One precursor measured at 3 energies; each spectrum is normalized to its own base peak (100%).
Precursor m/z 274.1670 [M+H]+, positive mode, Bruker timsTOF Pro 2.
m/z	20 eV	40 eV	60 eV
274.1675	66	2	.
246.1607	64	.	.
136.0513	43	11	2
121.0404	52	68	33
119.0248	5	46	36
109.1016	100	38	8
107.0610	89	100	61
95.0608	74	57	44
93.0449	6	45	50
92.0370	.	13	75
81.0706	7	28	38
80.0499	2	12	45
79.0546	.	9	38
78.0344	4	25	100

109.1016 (C8H13+) rules the low-energy spectrum, and 78.0344 (C5H4N+) rules the high-energy one.
{"fragments": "109.1016 C8H13+, 81.0706 C6H9+, 80.0499 C5H6N+, 79.0546 C6H7+, 78.0344 C5H4N+", "formula": "C14H19N5O", "smiles": "CC1(C)CCC(NC(=O)c2ccc3nnnn3c2)CC1"}
